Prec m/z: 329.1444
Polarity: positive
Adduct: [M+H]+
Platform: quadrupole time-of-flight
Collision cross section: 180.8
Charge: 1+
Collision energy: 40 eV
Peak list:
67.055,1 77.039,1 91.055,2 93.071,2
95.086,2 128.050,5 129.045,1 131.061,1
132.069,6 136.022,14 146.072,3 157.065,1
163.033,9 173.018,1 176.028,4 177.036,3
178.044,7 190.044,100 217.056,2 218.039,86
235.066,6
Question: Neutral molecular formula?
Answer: C17H20N4OS
Question: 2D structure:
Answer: C#CC(CC)(CC)NC(=O)CSc1nncn1-c1ccccc1
Question: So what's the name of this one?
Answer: N-(3-ethylpent-1-yn-3-yl)-2-[(4-phenyl-4H-1,2,4-triazol-3-yl)sulfanyl]acetamide
